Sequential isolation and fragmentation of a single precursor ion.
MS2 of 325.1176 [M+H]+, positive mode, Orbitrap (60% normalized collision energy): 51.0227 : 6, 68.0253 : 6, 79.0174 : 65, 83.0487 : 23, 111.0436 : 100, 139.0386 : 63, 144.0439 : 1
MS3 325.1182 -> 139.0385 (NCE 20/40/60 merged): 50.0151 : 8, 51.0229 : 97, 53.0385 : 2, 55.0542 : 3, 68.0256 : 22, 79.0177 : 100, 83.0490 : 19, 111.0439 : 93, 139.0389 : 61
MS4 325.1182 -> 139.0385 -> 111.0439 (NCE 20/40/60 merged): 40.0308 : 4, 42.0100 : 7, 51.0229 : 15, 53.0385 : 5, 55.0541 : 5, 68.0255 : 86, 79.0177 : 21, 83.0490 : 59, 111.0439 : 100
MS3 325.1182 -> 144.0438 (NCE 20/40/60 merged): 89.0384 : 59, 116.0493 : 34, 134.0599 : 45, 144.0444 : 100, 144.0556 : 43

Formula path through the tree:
C18H17N2O4+ -(C11H10N2O)-> C7H7O3+ -(CO)-> C6H7O2+
FORMULA: C18H16N2O4
SMILES: c1nc(-c2ccc(C)cc2)cc(=O)n1Cc1ccc(C(=O)OC)o1
